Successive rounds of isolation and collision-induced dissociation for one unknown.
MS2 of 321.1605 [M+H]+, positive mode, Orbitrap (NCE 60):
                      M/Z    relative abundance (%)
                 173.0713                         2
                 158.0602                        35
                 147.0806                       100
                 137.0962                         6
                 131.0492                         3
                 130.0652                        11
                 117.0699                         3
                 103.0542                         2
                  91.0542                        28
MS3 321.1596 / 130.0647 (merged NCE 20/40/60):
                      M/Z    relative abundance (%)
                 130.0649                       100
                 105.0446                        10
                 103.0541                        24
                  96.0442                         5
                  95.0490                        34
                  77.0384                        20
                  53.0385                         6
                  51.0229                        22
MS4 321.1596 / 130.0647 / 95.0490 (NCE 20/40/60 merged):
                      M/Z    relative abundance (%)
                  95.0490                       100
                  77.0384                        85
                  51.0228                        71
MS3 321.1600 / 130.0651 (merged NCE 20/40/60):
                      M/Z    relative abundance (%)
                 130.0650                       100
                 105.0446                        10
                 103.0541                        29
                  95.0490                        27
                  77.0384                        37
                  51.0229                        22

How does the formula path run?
C20H21N2O2+, minus C11H13NO2 gives C9H8N+
C20H21N2O2+, minus C11H13NO2 gives C9H8N+
{"formula": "C20H20N2O2", "smiles": "CCCc1ccc(C(=O)NCc2ccc(-c3ccoc3)nc2)cc1"}
